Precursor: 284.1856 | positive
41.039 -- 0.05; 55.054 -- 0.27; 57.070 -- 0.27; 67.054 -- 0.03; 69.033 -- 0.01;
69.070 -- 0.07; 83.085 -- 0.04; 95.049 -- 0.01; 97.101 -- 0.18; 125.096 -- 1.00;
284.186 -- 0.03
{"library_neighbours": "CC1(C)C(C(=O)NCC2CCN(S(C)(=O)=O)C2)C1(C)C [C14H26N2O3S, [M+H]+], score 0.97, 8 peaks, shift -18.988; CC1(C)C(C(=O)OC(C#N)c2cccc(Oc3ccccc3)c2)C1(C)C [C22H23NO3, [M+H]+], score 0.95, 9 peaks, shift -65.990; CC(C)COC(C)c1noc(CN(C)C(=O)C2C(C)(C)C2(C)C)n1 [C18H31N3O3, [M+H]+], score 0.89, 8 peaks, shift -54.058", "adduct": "[M+H]+", "candidate_formulas": "C15H25NO4 (-0.1 ppm), C13H27F2NOS (+0.6 ppm), C8H25N7O2S (-2.5 ppm), C16H21N5 (-4.8 ppm); 8 CHNOPSFCl formulas within 5 ppm", "formula": "C15H25NO4", "rdbe": "4", "smiles": "COC(=O)C1(NC(=O)C2C(C)(C)C2(C)C)CCOCC1", "name": "methyl 4-(2,2,3,3-tetramethylcyclopropaneamido)oxane-4-carboxylate", "instrument": "Orbitrap ID-X, MSn scans merged into one pseudo-MS2", "collision_energy": "NCE 15/20/40/60 merged"}
